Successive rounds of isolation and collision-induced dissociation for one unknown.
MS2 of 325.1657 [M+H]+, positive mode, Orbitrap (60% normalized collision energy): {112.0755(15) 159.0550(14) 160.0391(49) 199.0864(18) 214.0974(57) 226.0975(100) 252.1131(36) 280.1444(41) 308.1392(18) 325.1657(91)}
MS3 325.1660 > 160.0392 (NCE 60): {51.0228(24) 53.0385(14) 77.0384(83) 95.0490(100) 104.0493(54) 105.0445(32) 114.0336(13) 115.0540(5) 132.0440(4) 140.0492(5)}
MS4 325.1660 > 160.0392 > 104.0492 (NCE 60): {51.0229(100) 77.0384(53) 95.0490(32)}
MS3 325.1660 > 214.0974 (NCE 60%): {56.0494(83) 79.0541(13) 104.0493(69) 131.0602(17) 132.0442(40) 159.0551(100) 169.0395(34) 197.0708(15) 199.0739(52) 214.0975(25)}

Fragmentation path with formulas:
C18H21N4O2+ -(C6H9NO)-> C12H12N3O+
Formula	C18H20N4O2
Smiles	c1cccc2c1oc1c(N3CCC(C(N)=O)CC3)nc(CC)nc12
